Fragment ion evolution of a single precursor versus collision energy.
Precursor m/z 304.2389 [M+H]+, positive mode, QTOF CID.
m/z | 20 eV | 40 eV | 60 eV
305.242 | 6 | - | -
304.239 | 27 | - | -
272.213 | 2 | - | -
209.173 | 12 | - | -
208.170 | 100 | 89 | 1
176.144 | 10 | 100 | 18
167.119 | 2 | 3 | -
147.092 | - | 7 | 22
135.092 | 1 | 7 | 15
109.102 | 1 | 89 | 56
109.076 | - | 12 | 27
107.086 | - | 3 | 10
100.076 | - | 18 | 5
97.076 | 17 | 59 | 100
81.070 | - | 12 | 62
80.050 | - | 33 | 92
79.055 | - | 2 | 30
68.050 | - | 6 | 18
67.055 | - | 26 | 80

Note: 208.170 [C13H22NO+] is the top peak at low CE, replaced by 97.076 [C5H9N2+] once the energy is high.
Assign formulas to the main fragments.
208.170 C13H22NO+, 176.144 C12H18N+, 147.092 C9H11N2+, 135.092 C8H11N2+, 109.102 C8H13+, 109.076 C6H9N2+, 100.076 C5H10NO+, 97.076 C5H9N2+
Neutral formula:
C18H29N3O
What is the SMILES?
COC1CC(c2nc(C)c(C)[nH]2)N(CCC2=CCCCC2)C1
Compound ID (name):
2-[(2S,4R)-1-[2-(cyclohex-1-en-1-yl)ethyl]-4-methoxypyrrolidin-2-yl]-4,5-dimethyl-1H-imidazole
